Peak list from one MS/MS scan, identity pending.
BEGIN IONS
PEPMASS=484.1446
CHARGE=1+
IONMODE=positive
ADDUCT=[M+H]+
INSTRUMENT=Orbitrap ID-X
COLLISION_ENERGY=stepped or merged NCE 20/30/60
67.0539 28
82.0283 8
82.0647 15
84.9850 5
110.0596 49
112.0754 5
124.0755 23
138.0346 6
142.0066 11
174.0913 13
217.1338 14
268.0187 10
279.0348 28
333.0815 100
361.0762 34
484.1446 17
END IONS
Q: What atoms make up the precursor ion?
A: C23H23FN5O4S+
Q: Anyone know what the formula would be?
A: C23H22FN5O4S
Q: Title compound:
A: 1-{5-[(4-FLUOROPHENYL)CARBAMOYL]-1,3,4-THIADIAZOLE-2-CARBONYL}-N-(4-METHOXYPHENYL)PIPERIDINE-4-CARBOXAMIDE
Q: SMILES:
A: COc1ccc(NC(=O)C2CCN(C(=O)c3nnc(C(=O)Nc4ccc(F)cc4)s3)CC2)cc1
